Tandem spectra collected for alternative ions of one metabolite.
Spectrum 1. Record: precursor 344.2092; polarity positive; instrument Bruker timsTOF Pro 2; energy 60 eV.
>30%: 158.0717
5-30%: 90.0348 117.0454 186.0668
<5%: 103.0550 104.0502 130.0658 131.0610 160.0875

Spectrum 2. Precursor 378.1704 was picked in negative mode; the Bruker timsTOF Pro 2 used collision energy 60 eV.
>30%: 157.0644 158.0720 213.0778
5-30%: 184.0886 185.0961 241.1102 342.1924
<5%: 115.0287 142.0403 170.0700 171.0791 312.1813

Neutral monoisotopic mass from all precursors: 343.2019 from 344.2092 as [M+H]+, 343.2010 from 378.1704 as [M+Cl]-.
Best-fit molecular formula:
C18H25N5O2
Fragment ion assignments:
from the [M+Cl]- precursor, 342.1924 C18H24N5O2-; 241.1102 C13H13N4O-; 213.0778 C11H9N4O-; 158.0720 C9H8N3-
Annotated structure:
c1ccc(C(=O)NCC(C)N2CCOCC2C)cc1-c1n[nH]c(C)n1
Which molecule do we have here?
3-(5-methyl-1H-1,2,4-triazol-3-yl)-N-[2-(3-methylmorpholin-4-yl)propyl]benzamide
